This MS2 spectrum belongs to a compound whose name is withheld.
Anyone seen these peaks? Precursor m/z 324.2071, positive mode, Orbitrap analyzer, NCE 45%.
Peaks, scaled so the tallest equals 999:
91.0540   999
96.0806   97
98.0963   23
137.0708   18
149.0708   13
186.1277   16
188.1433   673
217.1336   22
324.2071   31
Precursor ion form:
[M+H]+
Uncharged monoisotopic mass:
323.1998
Elemental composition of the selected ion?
C20H26N3O+
Annotate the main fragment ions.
188.1433 C13H18N+, 96.0806 C6H10N+, 91.0540 C7H7+
Looking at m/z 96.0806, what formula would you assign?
C6H10N+
Loss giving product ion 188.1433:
C7H8N2O
Substructure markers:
91.0540 = benzyl/tropylium
Based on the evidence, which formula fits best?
C20H25N3O
Unsaturation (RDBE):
10
What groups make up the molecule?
tertiary amine, benzene ring, piperidine
Q: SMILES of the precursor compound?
c1(C2CC2)ccc(=O)n(CC2CCN(Cc3ccccc3)CC2)n1
